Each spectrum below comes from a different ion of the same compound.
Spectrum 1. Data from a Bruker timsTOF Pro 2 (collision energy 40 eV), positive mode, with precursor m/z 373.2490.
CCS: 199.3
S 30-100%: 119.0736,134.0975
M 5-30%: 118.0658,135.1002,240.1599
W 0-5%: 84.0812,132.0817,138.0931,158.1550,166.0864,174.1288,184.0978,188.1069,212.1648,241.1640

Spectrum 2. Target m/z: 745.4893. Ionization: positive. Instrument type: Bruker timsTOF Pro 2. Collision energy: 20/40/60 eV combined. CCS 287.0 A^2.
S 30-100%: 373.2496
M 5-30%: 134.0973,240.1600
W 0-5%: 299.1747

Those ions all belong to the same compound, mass 372.2417 from 373.2490 as [M+H]+; 372.2410 from 745.4893 as [2M+H]+.
1. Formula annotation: C22H32N2O3
2. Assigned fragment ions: from the [M+H]+ precursor, 240.1599 C13H22NO3+; 138.0931 C8H12NO+; 134.0975 C9H12N+; 119.0736 C8H9N+; 118.0658 C8H8N+
3. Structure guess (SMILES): CCc1ccccc1N1CC(C(=O)N2CCC(OCC(C)C)CC2)CC1=O
